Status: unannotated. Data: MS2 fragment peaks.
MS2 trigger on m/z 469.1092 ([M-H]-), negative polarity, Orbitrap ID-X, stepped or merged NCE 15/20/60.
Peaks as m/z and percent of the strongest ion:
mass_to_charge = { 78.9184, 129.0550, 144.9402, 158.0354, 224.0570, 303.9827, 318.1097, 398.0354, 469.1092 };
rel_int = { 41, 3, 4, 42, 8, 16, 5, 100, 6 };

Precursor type [M-H]-; M(neutral) = 469.1092 + 1.0073 = 470.1165 Da.
Elemental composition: C20H23BrN8O, -2.9 ppm, RDBE 13.
Key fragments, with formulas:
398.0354 C16H13BrN7O-, loss of pyrrolidine (C4H9N)
318.1097 C16H12N7O-, loss of C4H10BrN
303.9827 C11H7BrN5O-, loss of C9H15N3
78.9184 Br-, loss of C20H22N8O; bromide
Observed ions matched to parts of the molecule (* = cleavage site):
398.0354 *C(=O)Nc1cccc(Nc2ncc(Br)c(NCCc3cnc[nH]3)n2)c1
318.1097 *C(=O)Nc1cccc(Nc2ncc(*)c(NCCc3cnc[nH]3)n2)c1
303.9827 *Nc1nc(Nc2cccc(NC(*)=O)c2)ncc1Br
Match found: C20H23BrN8O / O=C(Nc1cccc(Nc2ncc(Br)c(NCCc3cnc[nH]3)n2)c1)N1CCCC1
Identify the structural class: N-phenylureas
